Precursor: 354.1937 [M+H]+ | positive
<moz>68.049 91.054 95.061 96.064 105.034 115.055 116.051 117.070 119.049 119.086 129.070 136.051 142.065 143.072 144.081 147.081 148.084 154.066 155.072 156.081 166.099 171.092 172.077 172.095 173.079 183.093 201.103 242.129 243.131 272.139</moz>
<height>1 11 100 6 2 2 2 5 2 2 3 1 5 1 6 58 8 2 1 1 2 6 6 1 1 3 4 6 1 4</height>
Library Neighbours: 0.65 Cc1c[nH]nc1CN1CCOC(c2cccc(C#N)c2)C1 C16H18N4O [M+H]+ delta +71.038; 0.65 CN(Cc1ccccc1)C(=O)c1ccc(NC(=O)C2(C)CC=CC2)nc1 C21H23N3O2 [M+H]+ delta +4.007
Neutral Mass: 353.1852
Candidate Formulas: C19H23N5O2 (+3.5 ppm), C16H33ClNO3P (-6.3 ppm), C16H24F5N3 (-7.4 ppm), C13H28FN5O3S (-9.2 ppm); 33 CHNOPSFCl formulas within 10 ppm
Formula: C19H23N5O2
Fragments: 147.081 C10H11O+, 95.061 C5H7N2+, 91.054 C7H7+
Smiles: CCn1c(C2OCCC2c2ccccc2)nn(Cc2ccnn2C)c1=O
Instrument: Bruker timsTOF Pro 2
Collision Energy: 40 eV
Ccs: 181.4
